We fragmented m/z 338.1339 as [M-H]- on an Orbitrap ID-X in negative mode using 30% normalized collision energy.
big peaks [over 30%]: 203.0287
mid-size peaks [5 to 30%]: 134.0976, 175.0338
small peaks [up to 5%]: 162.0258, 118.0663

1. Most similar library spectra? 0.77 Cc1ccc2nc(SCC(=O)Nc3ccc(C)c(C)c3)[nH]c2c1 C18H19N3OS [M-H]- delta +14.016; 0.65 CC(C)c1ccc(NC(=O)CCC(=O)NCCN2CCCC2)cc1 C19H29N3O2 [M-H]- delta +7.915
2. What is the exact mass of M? 339.1405
3. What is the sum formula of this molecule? C19H21N3OS
4. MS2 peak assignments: 203.0287 C10H7N2OS-; 175.0338 C9H7N2S-; 134.0976 C9H12N-
5. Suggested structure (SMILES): Cc1cccc2[nH]c(SCC(=O)N(c3ccccc3)C(C)C)nc12
